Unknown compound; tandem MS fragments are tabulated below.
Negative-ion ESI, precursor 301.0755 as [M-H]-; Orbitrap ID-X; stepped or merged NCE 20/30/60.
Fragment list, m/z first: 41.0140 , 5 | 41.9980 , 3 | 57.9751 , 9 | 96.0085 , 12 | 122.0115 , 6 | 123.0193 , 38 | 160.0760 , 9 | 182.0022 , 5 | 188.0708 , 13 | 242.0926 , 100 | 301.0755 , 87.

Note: [M-H]- assumed; M = 301.0755 + 1.0073 = 302.0828 Da.
Against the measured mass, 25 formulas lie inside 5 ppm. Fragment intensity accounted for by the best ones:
C9H15ClN8S -0.4 ppm, 70%
C11H18ClF3N2S -1.2 ppm, 64%
C15H15N2O3P +2.5 ppm, 93%
C14H14N4O2S -3.2 ppm, 100%
Since C14H14N4O2S explains more fragment intensity than any rival, it was chosen (-3.2 ppm, RDBE 10).
So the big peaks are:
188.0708 C11H10NO2-, loss of C3H3N3S
182.0022 C6H4N3O2S-, loss of C8H9N
160.0760 C10H10NO-, loss of C4H3N3OS
123.0193 C5H3N2O2-, loss of C9H10N2S
96.0085 C4H2NO2-, loss of C10H11N3S
Here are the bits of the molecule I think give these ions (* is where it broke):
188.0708 *C(=O)C1CC(=O)N(c2ccc(*)cc2)C1
182.0022 *C(=O)CC(*)C(=O)Nc1nncs1
123.0193 *NC(=O)C1CC(=O)N(*)C1
Conclusion: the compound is Cc1ccc(N2CC(C(=O)Nc3nncs3)CC2=O)cc1, formula C14H14N4O2S.
